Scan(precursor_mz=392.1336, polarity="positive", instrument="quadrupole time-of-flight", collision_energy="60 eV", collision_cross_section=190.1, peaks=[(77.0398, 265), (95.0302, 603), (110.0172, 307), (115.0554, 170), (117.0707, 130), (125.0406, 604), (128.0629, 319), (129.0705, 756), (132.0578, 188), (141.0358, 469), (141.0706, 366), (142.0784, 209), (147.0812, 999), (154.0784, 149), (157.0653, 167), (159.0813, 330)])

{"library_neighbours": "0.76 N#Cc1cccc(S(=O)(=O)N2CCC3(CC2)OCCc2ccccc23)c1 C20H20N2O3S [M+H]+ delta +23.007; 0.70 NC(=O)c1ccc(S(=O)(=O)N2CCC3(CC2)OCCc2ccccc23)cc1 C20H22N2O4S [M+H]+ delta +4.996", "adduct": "[M+H]+", "neutral_mass": "391.1254", "candidate_formulas": "C16H21F3N3O3P (-2.4 ppm), C20H22FNO4S (+2.5 ppm), C10H21ClF3N9S (-4.6 ppm); 126 CHNOPSFCl formulas within 10 ppm", "formula": "C20H22FNO4S", "fragments": "157.0653 C11H9O+; 125.0406 C7H6FO+; 110.0172 C6H3FO+; 95.0302 C6H4F+", "rdbe": "10", "smiles": "COc1ccc(S(=O)(=O)N2CCC3(CC2)OCCc2ccccc23)cc1F"}
